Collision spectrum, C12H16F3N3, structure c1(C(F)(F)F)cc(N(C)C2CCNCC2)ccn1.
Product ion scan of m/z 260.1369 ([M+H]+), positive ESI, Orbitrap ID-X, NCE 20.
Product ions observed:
55.054 (4), 56.049 (8), 84.081 (100), 177.064 (67), 260.137 (14)
